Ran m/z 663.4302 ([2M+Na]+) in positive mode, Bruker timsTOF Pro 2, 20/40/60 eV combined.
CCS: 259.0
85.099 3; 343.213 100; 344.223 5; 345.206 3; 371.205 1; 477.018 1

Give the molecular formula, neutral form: C17H28N4O2. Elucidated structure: CC(C)n1nccc1C(=O)N(CC1CC1)CC1CN(C)CCO1. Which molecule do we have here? N-(cyclopropylmethyl)-N-[(4-methylmorpholin-2-yl)methyl]-1-(propan-2-yl)-1H-pyrazole-5-carboxamide.
